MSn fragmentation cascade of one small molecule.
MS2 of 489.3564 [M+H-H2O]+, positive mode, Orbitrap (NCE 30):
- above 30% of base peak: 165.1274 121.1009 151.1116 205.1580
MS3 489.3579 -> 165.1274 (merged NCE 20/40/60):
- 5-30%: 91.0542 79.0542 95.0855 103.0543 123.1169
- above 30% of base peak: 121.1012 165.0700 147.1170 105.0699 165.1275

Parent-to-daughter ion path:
C30H49O5+ -(C19H32O4)-> C11H17O+
Based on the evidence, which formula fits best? C30H50O6. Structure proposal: CC1CC(C(O)C(C)(C)O)OC2CC3(C)C4(C)CCC5C(C)(C)C(=O)CCC5(C)C4CCC3(O)C12O.
